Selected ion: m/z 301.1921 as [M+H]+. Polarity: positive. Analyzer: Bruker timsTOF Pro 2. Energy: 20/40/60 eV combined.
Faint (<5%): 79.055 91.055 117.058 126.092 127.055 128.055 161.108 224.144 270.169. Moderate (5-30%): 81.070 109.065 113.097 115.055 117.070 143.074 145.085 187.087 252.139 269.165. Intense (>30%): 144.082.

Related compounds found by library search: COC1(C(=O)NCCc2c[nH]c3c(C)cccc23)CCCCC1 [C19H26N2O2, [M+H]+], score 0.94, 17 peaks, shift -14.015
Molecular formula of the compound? C18H24N2O2
Proposed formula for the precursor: C18H25N2O2+
Assign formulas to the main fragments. 269.165 C17H21N2O+; 187.087 C11H11N2O+; 144.082 C10H10N+
Which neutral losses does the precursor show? CH4O (methanol) to 269.165
Annotated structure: COC1(C(=O)NCCc2c[nH]c3ccccc23)CCCCC1
